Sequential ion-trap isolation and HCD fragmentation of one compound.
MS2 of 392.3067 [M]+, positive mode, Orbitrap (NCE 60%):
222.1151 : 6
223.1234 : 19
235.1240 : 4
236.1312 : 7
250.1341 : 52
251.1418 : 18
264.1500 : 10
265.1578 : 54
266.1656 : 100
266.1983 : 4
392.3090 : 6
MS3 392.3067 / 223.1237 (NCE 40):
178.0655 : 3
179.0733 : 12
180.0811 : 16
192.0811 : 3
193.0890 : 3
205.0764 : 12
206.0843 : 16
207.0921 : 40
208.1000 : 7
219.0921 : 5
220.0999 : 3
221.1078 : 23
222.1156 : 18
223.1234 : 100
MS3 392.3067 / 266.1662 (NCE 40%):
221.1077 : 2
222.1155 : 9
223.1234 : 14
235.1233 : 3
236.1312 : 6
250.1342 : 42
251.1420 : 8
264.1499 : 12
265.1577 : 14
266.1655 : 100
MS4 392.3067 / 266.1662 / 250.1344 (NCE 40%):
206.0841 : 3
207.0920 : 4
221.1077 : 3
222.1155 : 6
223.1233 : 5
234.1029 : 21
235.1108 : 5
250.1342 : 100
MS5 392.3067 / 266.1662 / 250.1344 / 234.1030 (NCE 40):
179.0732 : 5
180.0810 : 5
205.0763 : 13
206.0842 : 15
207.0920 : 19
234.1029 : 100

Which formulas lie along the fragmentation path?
C26H38N3+, minus C11H23N gives C15H15N2+
C26H38N3+, minus C9H18 gives C17H20N3+, minus CH4 gives C16H16N3+, minus CH4 gives C15H12N3+
Which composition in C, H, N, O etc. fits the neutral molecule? C26H38N3+
Assigned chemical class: Benzoquinolines
Compound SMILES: CCCCCCCCC[n+]1c2cc(N(C)C)ccc2cc2ccc(N(C)C)cc21
